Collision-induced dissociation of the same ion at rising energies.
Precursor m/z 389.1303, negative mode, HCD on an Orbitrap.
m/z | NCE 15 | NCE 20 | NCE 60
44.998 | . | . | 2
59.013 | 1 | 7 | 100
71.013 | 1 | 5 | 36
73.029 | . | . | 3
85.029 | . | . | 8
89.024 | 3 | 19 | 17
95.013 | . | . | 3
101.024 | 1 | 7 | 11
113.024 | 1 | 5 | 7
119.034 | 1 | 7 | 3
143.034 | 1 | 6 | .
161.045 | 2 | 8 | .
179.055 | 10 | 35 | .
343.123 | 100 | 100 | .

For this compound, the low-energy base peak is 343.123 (C12H23O11-) and the high-energy base peak is 59.013 (C2H3O2-).
1. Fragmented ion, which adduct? [M+HCOO]-
2. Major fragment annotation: 343.123 C12H23O11-; 179.055 C6H11O6-; 101.024 C4H5O3-; 89.024 C3H5O3-; 71.013 C3H3O2-; 59.013 C2H3O2-
3. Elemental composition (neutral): C12H24O11
4. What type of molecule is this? Fatty acyl glycosides
5. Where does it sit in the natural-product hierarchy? Carbohydrates / Saccharides
6. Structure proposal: O(C1OC(CO)C(O)C(O)C1O)C(C(O)CO)C(O)C(O)CO
